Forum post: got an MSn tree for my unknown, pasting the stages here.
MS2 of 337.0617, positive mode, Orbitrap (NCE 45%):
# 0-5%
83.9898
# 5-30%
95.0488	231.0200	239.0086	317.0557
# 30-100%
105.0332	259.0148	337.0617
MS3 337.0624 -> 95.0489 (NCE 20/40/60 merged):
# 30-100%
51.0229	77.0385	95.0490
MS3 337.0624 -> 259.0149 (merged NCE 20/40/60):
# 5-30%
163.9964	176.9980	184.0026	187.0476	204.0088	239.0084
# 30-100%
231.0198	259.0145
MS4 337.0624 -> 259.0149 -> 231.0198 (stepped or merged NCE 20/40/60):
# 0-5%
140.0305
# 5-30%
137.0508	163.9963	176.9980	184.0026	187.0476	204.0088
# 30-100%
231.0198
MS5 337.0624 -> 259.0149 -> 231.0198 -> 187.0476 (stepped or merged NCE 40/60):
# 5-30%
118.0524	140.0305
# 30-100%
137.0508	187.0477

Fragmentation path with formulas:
C16H12F3N2OS+ -(C6H6)-> C10H6F3N2OS+ -(CO)-> C9H6F3N2S+ -(CS)-> C8H6F3N2+
{"adduct": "[M+H]+", "formula": "C16H11F3N2OS", "smiles": "Cc1cc(C(F)(F)F)nc2sc(C(=O)c3ccccc3)c(N)c12"}
